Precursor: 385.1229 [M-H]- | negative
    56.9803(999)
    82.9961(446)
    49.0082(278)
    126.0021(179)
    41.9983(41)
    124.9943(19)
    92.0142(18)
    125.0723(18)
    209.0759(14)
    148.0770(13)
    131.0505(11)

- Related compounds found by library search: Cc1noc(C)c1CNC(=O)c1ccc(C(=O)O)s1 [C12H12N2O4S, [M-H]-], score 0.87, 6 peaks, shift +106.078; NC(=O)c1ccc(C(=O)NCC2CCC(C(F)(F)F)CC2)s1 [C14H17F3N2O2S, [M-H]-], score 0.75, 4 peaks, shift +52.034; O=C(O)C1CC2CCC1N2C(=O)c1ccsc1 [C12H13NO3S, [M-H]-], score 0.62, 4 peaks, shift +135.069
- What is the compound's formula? C20H22N2O4S
- Molecular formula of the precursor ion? C20H21N2O4S-
- Best-matching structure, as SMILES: O=C(O)c1ccc(C(=O)NC2CCN(C(=O)CCc3ccccc3)CC2)s1
- Instrument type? Orbitrap ID-X
- Which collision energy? NCE 60%
